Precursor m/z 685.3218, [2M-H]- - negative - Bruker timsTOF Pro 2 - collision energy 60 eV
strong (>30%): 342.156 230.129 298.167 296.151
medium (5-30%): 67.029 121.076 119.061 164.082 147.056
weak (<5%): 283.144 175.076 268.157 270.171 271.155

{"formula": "C17H21N5O3", "precursor_ion": "C34H41N10O6-", "smiles": "Cn1nc(C(=O)N2CCC(n3cc(C(=O)O)cn3)CC2)cc1C1CC1"}
